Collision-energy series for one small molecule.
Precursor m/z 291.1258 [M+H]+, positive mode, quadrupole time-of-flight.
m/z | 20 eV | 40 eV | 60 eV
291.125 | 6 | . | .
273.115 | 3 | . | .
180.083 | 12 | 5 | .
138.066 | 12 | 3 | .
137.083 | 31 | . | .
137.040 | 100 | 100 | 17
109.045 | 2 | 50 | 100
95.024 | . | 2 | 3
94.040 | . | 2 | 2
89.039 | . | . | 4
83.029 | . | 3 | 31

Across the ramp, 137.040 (C8H6FO+) is the base peak at the low end and 109.045 (C7H6F+) at the high end.
Q: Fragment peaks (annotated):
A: 180.083 C10H11FNO+, 138.066 C6H8N3O+, 137.083 C6H9N4+, 137.040 C8H6FO+, 109.045 C7H6F+
Q: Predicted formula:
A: C14H15FN4O2
Q: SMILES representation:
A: Cc1cc(F)ccc1C(=O)NCCNC(=O)c1ccn[nH]1
